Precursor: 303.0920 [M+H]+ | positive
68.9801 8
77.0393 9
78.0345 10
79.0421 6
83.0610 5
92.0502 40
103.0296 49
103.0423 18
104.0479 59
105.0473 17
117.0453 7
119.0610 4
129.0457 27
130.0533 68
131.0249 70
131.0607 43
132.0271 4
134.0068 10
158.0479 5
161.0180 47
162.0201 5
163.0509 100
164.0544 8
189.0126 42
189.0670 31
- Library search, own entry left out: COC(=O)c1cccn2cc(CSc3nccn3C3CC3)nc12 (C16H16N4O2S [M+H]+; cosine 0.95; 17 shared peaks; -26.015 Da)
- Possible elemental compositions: C9H17F3N4S2 (+0.2 ppm), C14H14N4O2S (+3.2 ppm), C12H16FN2O4P (+5.1 ppm), C11H15F5N2S (-9.6 ppm); 53 CHNOPSFCl formulas within 10 ppm
- Formula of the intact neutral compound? C14H14N4O2S
- Elemental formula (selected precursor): C14H15N4O2S+
- Annotated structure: COC(=O)c1cccn2cc(CSc3nccn3C)nc12
- Instrument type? Bruker timsTOF Pro 2
- Collision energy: 60 eV
- Collision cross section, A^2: 161.6
